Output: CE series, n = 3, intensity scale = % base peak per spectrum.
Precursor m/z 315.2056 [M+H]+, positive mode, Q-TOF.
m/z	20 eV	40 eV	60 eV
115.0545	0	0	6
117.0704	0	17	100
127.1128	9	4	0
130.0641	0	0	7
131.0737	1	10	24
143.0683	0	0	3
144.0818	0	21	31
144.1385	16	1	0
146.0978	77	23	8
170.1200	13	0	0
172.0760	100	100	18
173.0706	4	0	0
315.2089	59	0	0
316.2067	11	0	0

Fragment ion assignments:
172.0760 C11H10NO+, 170.1200 C9H16NO2+, 146.0978 C10H12N+, 144.1385 C8H18NO+, 144.0818 C10H10N+, 131.0737 C9H9N+
Which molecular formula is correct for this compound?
C19H26N2O2
What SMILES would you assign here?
Cc1ccc2[nH]c(C(=O)NCCCC3CCCCO3)cc2c1C
